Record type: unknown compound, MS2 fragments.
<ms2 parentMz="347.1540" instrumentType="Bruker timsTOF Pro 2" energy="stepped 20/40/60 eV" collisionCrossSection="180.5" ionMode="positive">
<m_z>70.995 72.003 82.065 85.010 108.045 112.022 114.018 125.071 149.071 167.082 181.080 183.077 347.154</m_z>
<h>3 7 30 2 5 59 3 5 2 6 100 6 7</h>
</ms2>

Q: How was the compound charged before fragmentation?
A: [M+H]+
Q: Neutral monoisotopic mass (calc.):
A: 346.1463
Q: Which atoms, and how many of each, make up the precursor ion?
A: C17H23N4O2S+
Q: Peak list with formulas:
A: 181.080 C9H13N2S+, 112.022 C5H6NS+, 82.065 C5H8N+
Q: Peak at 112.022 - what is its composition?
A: C5H6NS+
Q: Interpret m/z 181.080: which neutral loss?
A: C8H10N2O2
Q: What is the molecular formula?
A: C17H22N4O2S
Q: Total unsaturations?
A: 9
Q: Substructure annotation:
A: amide, tertiary amine, pyridine, pyrrolidine, thiazole
Q: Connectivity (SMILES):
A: CC(=O)NCc1cc(OC2CCN(Cc3nc(C)cs3)C2)ccn1
